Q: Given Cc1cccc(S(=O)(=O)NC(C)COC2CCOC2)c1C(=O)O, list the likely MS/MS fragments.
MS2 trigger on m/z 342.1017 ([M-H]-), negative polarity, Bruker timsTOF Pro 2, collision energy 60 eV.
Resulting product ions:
106.0663: 100.0 [C7H8N-]
170.0281: 97.9 [C7H8NO2S-]
155.0160: 96.1 [C7H7O2S-]
63.9624: 35.5 [O2S-]
79.9810: 30.2 [H2NO2S-]
91.0560: 25.3 [C7H7-]
78.9735: 19.7 [HNO2S-]
130.0648: 18.1
107.0495: 11.3 [C7H7O-]
154.0084: 11.1 [C7H6O2S-]
103.0567: 9.5 [C8H7-]
120.0120: 8.2 [C3H6NO2S-]
Collision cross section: 256.4
